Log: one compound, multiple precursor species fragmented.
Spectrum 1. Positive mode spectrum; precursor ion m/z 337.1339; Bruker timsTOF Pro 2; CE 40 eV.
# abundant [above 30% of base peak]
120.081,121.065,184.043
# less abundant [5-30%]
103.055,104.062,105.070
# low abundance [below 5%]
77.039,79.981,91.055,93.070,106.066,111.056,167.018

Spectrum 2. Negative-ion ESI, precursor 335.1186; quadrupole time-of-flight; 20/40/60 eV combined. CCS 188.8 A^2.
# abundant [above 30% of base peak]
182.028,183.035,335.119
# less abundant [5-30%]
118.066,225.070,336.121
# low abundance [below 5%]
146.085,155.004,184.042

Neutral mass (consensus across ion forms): 336.1266 from 337.1339 as [M+H]+; 336.1259 from 335.1186 as [M-H]-
FORMULA	C15H20N4O3S
FRAGMENTS	from the [M+H]+ precursor, 184.043 C8H10NO2S+; 111.056 C5H7N2O+; 105.070 C8H9+; 104.062 C8H8+; 103.055 C8H7+
SMILES	CC(c1ccc(S(N)(=O)=O)cc1)N(C)Cc1nc(C2CC2)no1
NAME	4-(1-{[(3-cyclopropyl-1,2,4-oxadiazol-5-yl)methyl](methyl)amino}ethyl)benzene-1-sulfonamide
